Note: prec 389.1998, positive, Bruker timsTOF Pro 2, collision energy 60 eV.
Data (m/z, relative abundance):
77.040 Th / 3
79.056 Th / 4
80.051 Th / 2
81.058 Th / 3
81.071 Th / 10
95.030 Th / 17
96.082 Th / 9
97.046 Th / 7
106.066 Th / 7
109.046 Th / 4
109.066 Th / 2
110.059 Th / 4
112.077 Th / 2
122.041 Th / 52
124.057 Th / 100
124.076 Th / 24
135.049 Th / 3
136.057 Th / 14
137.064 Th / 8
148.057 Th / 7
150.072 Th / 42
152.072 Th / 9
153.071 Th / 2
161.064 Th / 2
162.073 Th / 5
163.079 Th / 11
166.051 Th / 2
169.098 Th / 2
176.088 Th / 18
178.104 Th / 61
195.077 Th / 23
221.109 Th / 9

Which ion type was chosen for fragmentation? [M+H]+. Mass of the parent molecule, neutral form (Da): 388.1911. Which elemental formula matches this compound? C20H25FN4O3. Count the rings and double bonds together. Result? 10. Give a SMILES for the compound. CC12CN(C(=O)NC3CCN(c4ccc(F)cc4)CC3)CC1(C)C(=O)NC2=O. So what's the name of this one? N-[1-(4-fluorophenyl)piperidin-4-yl]-3a,6a-dimethyl-4,6-dioxo-octahydropyrrolo[3,4-c]pyrrole-2-carboxamide.
